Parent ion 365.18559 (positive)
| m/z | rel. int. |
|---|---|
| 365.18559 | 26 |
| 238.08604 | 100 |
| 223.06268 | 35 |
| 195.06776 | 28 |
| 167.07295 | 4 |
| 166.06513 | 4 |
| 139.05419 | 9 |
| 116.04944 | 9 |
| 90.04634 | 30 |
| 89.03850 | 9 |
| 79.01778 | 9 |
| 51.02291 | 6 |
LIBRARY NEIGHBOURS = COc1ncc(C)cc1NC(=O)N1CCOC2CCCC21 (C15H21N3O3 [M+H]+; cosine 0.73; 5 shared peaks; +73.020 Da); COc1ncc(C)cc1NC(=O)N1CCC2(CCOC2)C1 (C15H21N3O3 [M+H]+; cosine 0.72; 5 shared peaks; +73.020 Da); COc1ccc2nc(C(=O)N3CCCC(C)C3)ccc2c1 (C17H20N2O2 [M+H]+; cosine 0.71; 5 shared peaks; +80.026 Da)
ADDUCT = [M+H]+
FORMULA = C22H24N2O3
SMILES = COc1ccc2oc(-c3ccc(CNC(=O)C4CCCCC4)cc3)nc2c1
INSTRUMENT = Orbitrap ID-X, MSn scans merged into one pseudo-MS2
COLLISION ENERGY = merged NCE 20/40/45/60
